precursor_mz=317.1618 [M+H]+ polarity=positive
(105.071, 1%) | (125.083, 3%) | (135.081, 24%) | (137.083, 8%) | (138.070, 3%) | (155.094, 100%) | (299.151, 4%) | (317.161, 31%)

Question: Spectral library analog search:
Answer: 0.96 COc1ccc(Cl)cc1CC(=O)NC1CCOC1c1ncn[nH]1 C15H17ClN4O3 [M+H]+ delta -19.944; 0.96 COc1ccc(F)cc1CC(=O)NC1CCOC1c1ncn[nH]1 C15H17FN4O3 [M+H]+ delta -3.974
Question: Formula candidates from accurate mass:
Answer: C13H21FN4O4 (-0.5 ppm), C9H20N10OS (+0.9 ppm), C16H20N4O3 (+3.1 ppm), C11H26F2N4S2 (-6.9 ppm), C21H20N2O (-9.6 ppm); 35 CHNOPSFCl formulas within 10 ppm
Question: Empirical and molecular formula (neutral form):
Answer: C16H20N4O3
Question: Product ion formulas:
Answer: 299.151 C16H19N4O2+; 155.094 C6H11N4O+; 137.083 C6H9N4+; 135.081 C9H11O+; 125.083 C5H9N4+
Question: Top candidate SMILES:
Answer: COc1ccc(C)cc1CC(=O)NC1CCOC1c1ncn[nH]1
Question: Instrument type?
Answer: Bruker timsTOF Pro 2
Question: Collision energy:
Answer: 20 eV
